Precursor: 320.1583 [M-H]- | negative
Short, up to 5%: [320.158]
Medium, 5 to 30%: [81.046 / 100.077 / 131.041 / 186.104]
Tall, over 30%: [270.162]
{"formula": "C17H21F2N3O", "smiles": "CCCCC(=O)NC(Cc1nccn1C(F)F)c1ccccc1", "instrument": "Bruker timsTOF Pro 2", "collision_energy": "20 eV", "ccs": "175.5"}
